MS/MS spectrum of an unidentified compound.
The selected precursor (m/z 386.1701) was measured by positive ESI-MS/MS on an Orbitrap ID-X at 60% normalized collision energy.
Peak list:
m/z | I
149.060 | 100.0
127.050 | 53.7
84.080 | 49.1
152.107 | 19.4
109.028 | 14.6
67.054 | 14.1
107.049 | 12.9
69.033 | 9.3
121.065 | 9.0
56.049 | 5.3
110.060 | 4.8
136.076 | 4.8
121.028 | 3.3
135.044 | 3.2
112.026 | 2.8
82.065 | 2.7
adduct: [M+H]+
fragments: 149.060 C9H9O2+, 127.050 C5H7N2O2+, 84.080 C5H10N+
formula: C20H23N3O5
rdbe: 11
smiles: COc1cnc(OC2CCN(C(=O)C3Oc4ccccc4OC3C)CC2)nc1
